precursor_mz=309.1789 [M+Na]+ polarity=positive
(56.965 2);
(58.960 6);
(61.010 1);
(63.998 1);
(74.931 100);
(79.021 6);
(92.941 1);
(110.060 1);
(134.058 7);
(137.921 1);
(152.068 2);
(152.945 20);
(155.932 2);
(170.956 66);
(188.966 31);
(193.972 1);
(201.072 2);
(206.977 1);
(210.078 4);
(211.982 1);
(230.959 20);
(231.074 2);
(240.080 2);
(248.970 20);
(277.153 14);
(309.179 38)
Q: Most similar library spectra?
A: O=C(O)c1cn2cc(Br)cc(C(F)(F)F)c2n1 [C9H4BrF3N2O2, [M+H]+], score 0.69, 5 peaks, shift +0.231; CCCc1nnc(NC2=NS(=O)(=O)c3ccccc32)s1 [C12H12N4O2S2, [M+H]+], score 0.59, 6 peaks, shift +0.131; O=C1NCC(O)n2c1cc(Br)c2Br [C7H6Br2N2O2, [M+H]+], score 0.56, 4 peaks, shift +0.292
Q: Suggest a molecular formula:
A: C14H26N2O4
Q: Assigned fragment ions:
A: 277.153 C13H22N2NaO3+, 134.058 C6H9NNaO+
Q: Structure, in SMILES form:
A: CCC(CC)(CNC(=O)N1CCC(C)(C(=O)O)C1)OC
Q: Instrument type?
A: Orbitrap ID-X
Q: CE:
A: stepped or merged NCE 20/30/60
